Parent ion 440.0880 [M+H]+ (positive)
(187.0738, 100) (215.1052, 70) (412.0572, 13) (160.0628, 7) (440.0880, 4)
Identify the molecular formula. C19H16F3N3O4S
Proposed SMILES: CCOc1ccc(-c2cccc(NS(=O)(=O)c3ccc(OC(F)(F)F)cc3)c2)nn1
Proposed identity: N-[3-(6-ethoxypyridazin-3-yl)phenyl]-4-(trifluoromethoxy)benzene-1-sulfonamide
Instrument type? Orbitrap ID-X
Which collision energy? 45% (normalized)
